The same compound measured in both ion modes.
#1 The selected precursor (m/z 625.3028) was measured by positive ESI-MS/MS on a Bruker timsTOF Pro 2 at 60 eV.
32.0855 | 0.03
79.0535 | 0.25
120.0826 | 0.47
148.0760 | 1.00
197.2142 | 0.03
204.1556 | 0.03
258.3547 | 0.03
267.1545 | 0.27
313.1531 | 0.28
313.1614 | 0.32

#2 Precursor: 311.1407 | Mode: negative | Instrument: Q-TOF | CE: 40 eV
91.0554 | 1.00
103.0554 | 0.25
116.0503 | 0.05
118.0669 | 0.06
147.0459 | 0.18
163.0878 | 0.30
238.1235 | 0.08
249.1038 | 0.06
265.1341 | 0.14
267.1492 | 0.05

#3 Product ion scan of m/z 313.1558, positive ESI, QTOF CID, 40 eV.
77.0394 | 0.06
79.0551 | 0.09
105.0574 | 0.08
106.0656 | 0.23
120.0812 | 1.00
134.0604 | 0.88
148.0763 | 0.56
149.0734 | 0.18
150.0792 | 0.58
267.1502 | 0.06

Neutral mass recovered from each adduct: 312.1478 from 625.3028 as [2M+H]+, 312.1480 from 311.1407 as [M-H]-, 312.1485 from 313.1558 as [M+H]+.
Provide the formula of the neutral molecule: C18H20N2O3. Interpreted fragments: from the [M-H]- precursor, 265.1341 C17H17N2O-; 163.0878 C9H11N2O-; 147.0459 C9H7O2-; 103.0554 C8H7-; 91.0554 C7H7-. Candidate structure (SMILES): CN(C)c1cccc(C(=O)NC(Cc2ccccc2)C(=O)O)c1.
